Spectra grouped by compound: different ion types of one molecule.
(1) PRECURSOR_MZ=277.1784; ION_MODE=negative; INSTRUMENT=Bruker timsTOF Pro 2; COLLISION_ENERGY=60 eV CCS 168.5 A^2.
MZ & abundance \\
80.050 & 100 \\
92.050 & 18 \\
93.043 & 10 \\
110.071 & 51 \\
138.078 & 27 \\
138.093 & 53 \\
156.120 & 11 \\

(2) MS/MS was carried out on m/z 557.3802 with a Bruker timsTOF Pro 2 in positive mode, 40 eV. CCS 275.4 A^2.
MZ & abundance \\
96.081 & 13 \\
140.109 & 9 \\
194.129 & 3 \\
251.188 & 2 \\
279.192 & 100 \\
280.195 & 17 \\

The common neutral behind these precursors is 278.1857 from 277.1784 as [M-H]-; 278.1865 from 557.3802 as [2M+H]+.
FORMULA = C13H22N6O
FRAGMENTS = from the [M-H]- precursor, 138.093 C8H12NO-, 138.078 C5H8N5-, 110.071 C5H8N3-, 92.050 C6H6N-, 80.050 C5H6N-
SMILES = CN1CCC(CC(=O)N2CCCC2c2nnn[nH]2)CC1
